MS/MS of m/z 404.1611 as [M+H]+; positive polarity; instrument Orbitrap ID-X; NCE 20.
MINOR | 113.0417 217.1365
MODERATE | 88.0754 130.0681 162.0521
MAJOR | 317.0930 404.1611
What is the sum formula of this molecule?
C18H24F3N3O2S
Which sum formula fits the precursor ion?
C18H25F3N3O2S+
Main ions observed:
317.0930 C14H16F3N2OS+, 217.1365 C10H21N2OS+, 162.0521 C7H7F3N+, 130.0681 C6H12NS+, 113.0417 C6H9S+, 88.0754 C4H10NO+
Enter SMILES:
O=C(NCC1(N2CCOCC2)CCSCC1)Nc1ccccc1C(F)(F)F
